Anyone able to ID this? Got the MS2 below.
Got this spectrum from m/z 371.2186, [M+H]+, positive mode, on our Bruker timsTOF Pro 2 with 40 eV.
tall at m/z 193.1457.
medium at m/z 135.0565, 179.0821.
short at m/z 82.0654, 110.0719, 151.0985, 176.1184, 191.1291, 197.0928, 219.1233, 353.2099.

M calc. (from [M+H]+): 371.2186 - 1.0073 = 370.2113 Da
Taking C19H26N6O2 from the 48 candidates at 10 ppm (-1.1 ppm error, RDBE 10).
Consistent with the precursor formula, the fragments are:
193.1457 C10H17N4+, loss of C9H10N2O2
191.1291 C10H15N4+, loss of C9H12N2O2
179.0821 C9H11N2O2+, loss of C10H16N4
135.0565 C7H7N2O+, loss of C12H20N4O
Cleavage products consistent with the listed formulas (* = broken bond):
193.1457 *N1CCC(c2nncn2C2CC2)CC1
191.1291 *N1CCC(c2nncn2C2CC2)CC1
179.0821 *C(=O)c1n[nH]c2c1CC(C)OC2C
Taken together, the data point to c12c(C(=O)N3CCC(c4nncn4C4CC4)CC3)n[nH]c1C(C)OC(C)C2 (C19H26N6O2).
